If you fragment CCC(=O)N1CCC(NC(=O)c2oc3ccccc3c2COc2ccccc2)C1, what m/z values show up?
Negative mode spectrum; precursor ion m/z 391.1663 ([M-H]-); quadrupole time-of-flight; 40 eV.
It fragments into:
dominant (30-100%)	93.035, 223.077
intermediate (5-30%)	117.034, 195.082
minor (0-5%)	221.061, 184.077, 269.129, 147.045
